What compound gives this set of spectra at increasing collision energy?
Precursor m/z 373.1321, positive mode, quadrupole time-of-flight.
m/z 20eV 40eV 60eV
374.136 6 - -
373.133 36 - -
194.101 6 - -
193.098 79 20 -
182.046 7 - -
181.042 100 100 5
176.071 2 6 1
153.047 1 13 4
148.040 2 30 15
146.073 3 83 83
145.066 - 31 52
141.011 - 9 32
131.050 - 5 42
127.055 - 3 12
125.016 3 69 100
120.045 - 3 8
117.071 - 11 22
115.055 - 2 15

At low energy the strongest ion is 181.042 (C10H10ClO+), but at high energy 125.016 (C7H6Cl+) outgrows it.
1. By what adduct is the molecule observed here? [M+H]+
2. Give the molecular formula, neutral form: C20H21ClN2O3
3. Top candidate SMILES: C1COc2cc(Cl)ccc2C(NC(=O)c2cccc(C(=O)N(C)C)c2)C1
